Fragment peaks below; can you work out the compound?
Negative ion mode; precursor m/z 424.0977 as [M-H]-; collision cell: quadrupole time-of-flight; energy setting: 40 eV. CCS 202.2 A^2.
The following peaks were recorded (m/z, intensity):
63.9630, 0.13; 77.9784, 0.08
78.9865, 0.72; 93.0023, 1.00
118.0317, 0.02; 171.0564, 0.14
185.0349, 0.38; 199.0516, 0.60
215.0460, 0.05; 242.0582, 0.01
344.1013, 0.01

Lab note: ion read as [M-H]-, so M = 424.0977 + 1.0073 = 425.1050 Da.
Accurate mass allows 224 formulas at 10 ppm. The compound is C21H19N3O5S (+1.0 ppm, 14 rings plus double bonds).
Interpreting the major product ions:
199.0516 C11H7N2O2-, loss of C10H11NO3S
185.0349 C10H5N2O2-, loss of C11H13NO3S
171.0564 C10H7N2O-, loss of C11H11NO4S
93.0023 C2H5O2S-, loss of C19H13N3O3
78.9865 CH3O2S-, loss of C20H15N3O3
77.9784 CH2O2S-, loss of C20H16N3O3
63.9630 O2S-, loss of C21H18N3O3
Spectrum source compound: CS(=O)(=O)CC(NC(=O)Cn1cnc2c(oc3ccccc32)c1=O)c1ccccc1, C21H19N3O5S.
